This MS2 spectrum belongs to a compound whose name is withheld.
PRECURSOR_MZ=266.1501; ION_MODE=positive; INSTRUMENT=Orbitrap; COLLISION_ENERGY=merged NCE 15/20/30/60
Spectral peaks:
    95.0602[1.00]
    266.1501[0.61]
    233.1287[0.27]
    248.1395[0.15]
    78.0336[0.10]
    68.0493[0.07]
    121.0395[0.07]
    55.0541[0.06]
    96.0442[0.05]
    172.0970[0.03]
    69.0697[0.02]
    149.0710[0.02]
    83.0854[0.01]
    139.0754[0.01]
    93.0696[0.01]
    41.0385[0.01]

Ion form [M+H]+; neutral M computed as 266.1501 - 1.0073 = 265.1428.
With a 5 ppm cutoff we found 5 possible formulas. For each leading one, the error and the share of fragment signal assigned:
C13H19N3O3 +0.7 ppm, 100%
C11H21F2N3S +1.5 ppm, 64%
C10H20FN3O4 -3.6 ppm, 11%
C7H20N7O2P +4.6 ppm, 67%
No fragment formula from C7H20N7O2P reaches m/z 172.0970, yet C13H19N3O3 explains it as C8H14NO3+.
Final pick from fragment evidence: C13H19N3O3, at +0.7 ppm, RDBE 6.
With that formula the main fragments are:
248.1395 C13H18N3O2+, loss of water (H2O)
233.1287 C13H17N2O2+, loss of H3NO
95.0602 C5H7N2+, loss of C8H13NO3
78.0336 C5H4N+, loss of C8H16N2O3
68.0493 C4H6N+, loss of C9H14N2O3
Observed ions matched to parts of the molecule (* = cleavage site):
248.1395 *NC(=O)CCCCCCC(=O)Nc1cccnc1
233.1287 *C(=O)CCCCCCC(=O)Nc1cccnc1
95.0602 *Nc1cccnc1
78.0336 *c1cccnc1
Here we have pyroxamide, C13H19N3O3, whose SMILES is ONC(=O)CCCCCCC(=O)Nc1cccnc1.
Structural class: Organoheterocyclic compounds / Pyridines and derivatives
